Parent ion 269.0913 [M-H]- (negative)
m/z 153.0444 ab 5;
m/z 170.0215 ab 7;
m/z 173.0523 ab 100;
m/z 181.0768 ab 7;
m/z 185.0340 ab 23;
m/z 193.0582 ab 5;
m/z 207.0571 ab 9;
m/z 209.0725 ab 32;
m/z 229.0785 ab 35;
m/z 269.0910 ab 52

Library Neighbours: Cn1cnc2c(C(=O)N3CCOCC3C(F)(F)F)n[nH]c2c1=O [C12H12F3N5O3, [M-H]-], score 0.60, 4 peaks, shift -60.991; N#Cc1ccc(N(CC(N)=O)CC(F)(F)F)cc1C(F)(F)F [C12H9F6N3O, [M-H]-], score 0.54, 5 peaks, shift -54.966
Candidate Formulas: C13H13F3N2O (+2.1 ppm), C9H20FN2O2PS (+6.9 ppm), C8H20ClN4O2P (-9.9 ppm); 29 CHNOPSFCl formulas within 10 ppm
Formula: C13H13F3N2O
Smiles: N#Cc1cc(NC2CCCC2O)ccc1C(F)(F)F
Name: 5-[(2-hydroxycyclopentyl)amino]-2-(trifluoromethyl)benzonitrile
Instrument: Bruker timsTOF Pro 2
Collision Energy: 20/40/60 eV combined
Ccs: 154.0
